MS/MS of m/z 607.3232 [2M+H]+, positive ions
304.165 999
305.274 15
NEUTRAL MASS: 303.1583
FORMULA: C16H21N3O3
FRAGMENTS: 304.165 C16H22N3O3+
INSTRUMENT: Bruker timsTOF Pro 2
COLLISION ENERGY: 20 eV
CCS: 246.8
